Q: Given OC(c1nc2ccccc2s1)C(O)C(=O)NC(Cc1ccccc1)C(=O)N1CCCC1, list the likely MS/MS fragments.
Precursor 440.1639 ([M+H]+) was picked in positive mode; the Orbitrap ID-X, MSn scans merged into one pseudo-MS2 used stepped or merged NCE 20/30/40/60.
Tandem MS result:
44.9794 [28] | 72.0807 [60] | 104.0494 [11] | 148.0215 [100] | 164.0164 [11] | 176.0166 [21] | 194.0271 [86] | 222.0221 [37]
